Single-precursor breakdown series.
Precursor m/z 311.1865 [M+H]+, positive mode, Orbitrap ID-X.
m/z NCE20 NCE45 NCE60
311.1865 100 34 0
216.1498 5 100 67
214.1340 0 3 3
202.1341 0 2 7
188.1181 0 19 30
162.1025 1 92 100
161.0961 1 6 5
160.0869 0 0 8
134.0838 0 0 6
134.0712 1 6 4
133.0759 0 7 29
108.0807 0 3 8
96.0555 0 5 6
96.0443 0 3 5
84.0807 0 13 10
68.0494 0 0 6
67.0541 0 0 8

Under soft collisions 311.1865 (C18H23N4O+) leads; under hard collisions 162.1025 (C9H12N3+) leads.
1. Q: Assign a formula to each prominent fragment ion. 216.1498 C13H18N3+, 188.1181 C11H14N3+, 162.1025 C9H12N3+, 133.0759 C8H9N2+, 84.0807 C5H10N+
2. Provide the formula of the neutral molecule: C18H22N4O
3. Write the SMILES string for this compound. Cc1cc(N2CCC(COc3ccccn3)C2)nc(C2CC2)n1
4. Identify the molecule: 2-cyclopropyl-4-methyl-6-{3-[(pyridin-2-yloxy)methyl]pyrrolidin-1-yl}pyrimidine
